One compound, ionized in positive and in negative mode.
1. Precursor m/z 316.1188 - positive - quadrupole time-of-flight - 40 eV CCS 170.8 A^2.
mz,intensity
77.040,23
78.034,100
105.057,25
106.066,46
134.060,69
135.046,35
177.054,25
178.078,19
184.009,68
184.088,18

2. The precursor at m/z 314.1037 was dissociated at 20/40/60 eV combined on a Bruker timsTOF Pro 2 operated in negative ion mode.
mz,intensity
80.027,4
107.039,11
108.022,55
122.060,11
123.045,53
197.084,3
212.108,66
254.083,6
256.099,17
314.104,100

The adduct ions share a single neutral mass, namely 315.1115 from 316.1188 as [M+H]+, 315.1110 from 314.1037 as [M-H]-.
- Molecular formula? C17H17NO5
- Formula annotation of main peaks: from the [M+H]+ precursor, 177.054 C10H9O3+; 135.046 C8H7O2+; 134.060 C8H8NO+; 106.066 C7H8N+; 105.057 C7H7N+
- Name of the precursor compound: 3-{[2-(3-methoxyphenoxy)acetamido]methyl}benzoic acid
- Structure, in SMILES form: COc1cccc(OCC(=O)NCc2cccc(C(=O)O)c2)c1
